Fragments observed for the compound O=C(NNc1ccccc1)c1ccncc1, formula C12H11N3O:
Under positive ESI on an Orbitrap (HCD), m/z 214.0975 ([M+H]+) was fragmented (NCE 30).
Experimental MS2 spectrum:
large	79.0415 [C5H5N+],93.0571 [C6H7N+],105.0446 [C6H5N2+],121.0395 [C6H5N2O+]
medium	106.0286 [C6H4NO+],108.0680 [C6H8N2+],110.0599,122.0473 [C6H6N2O+],123.0551 [C6H7N2O+],196.0872 [C12H10N3+],214.0979 [C12H12N3O+]
small	80.0493 [C5H6N+],92.0493 [C6H6N+],94.0524 [C5H6N2+],96.0442,109.0521
